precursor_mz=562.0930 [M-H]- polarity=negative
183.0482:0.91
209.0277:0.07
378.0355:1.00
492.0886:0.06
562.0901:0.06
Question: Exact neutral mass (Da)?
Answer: 563.1001
Question: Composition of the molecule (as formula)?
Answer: C25H20F7NO4S
Question: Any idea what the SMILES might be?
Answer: c1cc(NC(=O)Cc2ccc(S(=O)(=O)CC)cc2)ccc1-c1ccc(C(O)(C(F)(F)F)C(F)(F)F)cc1F
Question: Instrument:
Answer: Orbitrap ID-X
Question: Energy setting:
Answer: NCE 20%
